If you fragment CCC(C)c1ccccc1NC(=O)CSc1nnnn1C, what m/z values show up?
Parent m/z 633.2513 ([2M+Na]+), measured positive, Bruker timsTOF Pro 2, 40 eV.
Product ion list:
328.1204 100 C14H19N5NaOS+
300.1139 12
203.0388 3
188.0165 3
172.1101 10 C10H15NNa+
